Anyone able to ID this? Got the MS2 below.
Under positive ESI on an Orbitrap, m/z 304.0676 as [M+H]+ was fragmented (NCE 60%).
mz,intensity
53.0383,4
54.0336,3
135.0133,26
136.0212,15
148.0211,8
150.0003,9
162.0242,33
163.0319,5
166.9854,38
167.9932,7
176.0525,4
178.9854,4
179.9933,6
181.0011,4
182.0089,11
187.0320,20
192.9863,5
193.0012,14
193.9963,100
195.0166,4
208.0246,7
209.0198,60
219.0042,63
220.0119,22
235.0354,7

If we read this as [M+H]+, the neutral should be 304.0676 - 1.0073 = 303.0603 Da.
Entry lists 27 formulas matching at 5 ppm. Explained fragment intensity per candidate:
C12H15ClFN3OS -1.7 ppm, 75%
C13H13N5S2 -3.0 ppm, 97%
C7H12F3N5O3S -3.2 ppm, 95%
C9H10FN5O6 -3.9 ppm, 74%
Given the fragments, C13H13N5S2 is the most plausible formula (-3.0 ppm; RDBE 10).
Key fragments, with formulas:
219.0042 C10H7N2S2+, loss of C3H7N3
209.0198 C9H9N2S2+, loss of C4H5N3
193.9963 C8H6N2S2+, loss of C5H8N3
166.9854 C7H5NS2+, loss of C6H9N4
162.0242 C8H6N2S+, loss of C5H8N3S
In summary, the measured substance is CSc1cccc2sc(N3CC(n4nccn4)C3)nc12, of composition C13H13N5S2.
